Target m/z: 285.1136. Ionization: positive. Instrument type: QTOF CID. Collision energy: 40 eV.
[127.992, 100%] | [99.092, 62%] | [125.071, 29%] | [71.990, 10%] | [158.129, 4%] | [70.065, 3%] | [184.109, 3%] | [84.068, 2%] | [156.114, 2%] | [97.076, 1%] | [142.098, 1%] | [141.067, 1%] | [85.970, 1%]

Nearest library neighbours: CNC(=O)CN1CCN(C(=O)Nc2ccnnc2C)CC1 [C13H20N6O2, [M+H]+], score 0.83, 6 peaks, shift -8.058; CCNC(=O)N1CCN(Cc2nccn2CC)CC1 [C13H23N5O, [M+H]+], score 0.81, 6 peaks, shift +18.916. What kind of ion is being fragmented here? [M+H]+. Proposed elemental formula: C10H16N6O2S. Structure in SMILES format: CNC(=O)CN1CCN(C(=O)Nc2cnns2)CC1.
